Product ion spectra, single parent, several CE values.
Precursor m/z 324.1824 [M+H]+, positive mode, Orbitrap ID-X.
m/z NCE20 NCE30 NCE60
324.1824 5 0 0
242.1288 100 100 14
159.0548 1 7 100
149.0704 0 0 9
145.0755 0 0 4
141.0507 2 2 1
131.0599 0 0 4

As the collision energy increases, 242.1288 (C14H16N3O+) gives way to 159.0548 (C9H7N2O+) as the dominant ion.
FRAGMENTS	242.1288 C14H16N3O+; 159.0548 C9H7N2O+
FORMULA	C18H21N5O
SMILES	Cc1nccn1CC1CCCN1C(=O)c1ccc2c(c1)ncn2C
